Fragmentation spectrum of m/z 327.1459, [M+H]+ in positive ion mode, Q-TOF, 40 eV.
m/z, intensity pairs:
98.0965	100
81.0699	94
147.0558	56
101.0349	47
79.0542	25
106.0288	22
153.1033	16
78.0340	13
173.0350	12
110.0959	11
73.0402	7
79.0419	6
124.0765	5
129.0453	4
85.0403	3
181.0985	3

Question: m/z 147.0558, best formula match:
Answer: C8H7N2O+
Question: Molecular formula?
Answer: C17H18N4O3
Question: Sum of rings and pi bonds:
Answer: 11
Question: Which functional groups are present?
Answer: amide; lactam; pyridine; piperazine
Question: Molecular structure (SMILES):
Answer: O=C1CN(C(=O)c2cc(-c3cccnc3)on2)C2CCCCC2N1
